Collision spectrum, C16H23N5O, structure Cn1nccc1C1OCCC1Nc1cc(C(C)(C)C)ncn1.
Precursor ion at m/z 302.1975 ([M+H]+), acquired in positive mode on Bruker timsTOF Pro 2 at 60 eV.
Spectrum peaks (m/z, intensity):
95.061:71[C5H7N2+] 121.077:33[C7H9N2+] 122.074:49[C6H8N3+] 136.091:100 137.096:51 152.119:26[C8H14N3+] 176.119:20[C10H14N3+] 201.114:29 215.130:37 240.129:20 256.156:28[C14H18N5+] 268.156:34[C15H18N5+]
CCS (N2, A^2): 170.3
